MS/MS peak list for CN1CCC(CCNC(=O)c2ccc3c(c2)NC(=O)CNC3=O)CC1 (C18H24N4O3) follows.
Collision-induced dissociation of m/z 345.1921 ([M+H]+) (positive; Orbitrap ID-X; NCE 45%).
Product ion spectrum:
strong (>30%): 126.1276 203.0452
medium (5-30%): 44.0495 175.0504 345.1920
weak (<5%): 70.0650 95.0854 110.0964 124.1120 147.0553
